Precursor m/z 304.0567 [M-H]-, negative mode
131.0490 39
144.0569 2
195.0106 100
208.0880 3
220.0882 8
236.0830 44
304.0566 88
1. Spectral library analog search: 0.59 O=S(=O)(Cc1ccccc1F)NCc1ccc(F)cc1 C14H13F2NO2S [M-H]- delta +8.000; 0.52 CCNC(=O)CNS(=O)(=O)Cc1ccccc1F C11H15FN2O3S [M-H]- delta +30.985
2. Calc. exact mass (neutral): 305.0634
3. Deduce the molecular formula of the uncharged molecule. C14H12FN3O2S
4. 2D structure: O=S(=O)(Cc1ccccc1F)Nc1ccc2[nH]ncc2c1
5. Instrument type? Bruker timsTOF Pro 2
6. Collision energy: 20 eV
7. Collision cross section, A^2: 166.4
